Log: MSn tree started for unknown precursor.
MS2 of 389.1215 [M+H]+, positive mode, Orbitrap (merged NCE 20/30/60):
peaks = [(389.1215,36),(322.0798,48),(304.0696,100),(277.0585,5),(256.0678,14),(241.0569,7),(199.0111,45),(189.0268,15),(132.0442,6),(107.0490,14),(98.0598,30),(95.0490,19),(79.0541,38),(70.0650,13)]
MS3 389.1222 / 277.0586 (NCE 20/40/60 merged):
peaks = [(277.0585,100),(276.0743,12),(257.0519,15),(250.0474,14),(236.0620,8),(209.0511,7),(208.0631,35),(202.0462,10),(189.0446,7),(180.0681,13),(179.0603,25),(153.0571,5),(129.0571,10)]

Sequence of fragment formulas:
C19H16F3N4O2+, minus C5H8N2O gives C14H8F3N2O+
1. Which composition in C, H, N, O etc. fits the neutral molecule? C19H15F3N4O2
2. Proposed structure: N#Cc1cc(C(=O)Nc2cccc(CN3CCCC3=O)c2)cnc1C(F)(F)F
